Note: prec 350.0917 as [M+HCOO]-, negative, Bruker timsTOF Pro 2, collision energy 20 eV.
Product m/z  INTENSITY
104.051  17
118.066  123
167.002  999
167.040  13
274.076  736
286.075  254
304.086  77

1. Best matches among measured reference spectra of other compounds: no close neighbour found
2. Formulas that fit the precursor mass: C15H16ClN3O2 (+1.3 ppm), C10H17Cl2N7 (+4.1 ppm), C9H17F2NO8 (+4.2 ppm), C11H14F3N5S (+4.2 ppm), C16H19NOS2 (+8.8 ppm); 50 CHNOPSFCl formulas within 10 ppm
3. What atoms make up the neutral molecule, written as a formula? C15H16ClN3O2
4. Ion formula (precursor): C16H17ClN3O4-
5. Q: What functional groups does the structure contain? alcohol; urea; benzene ring; pyridine; aryl chloride
6. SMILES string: O=C(NCc1ccc(Cl)cn1)NC(CO)c1ccccc1
